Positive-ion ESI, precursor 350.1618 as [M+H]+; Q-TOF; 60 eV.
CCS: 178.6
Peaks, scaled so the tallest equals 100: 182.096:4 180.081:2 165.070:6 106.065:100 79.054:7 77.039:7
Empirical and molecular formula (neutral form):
C19H19N5O2
Translate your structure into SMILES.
NC(=O)Nc1ccc(CNC(=O)C(c2ccccc2)n2cccn2)cc1
